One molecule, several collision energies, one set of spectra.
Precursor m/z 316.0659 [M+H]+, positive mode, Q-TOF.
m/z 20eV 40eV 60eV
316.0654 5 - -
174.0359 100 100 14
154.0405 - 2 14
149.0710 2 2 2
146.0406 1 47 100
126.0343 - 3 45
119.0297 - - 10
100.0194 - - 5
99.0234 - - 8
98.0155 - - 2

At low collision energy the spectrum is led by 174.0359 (C10H5FNO+); at high energy, 146.0406 (C9H5FN+) takes over.
{"fragments": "174.0359 C10H5FNO+; 146.0406 C9H5FN+; 126.0343 C9H4N+", "formula": "C16H11ClFN3O", "smiles": "CN(C(=O)c1cc(F)cc2cccnc12)c1ccc(Cl)cn1"}
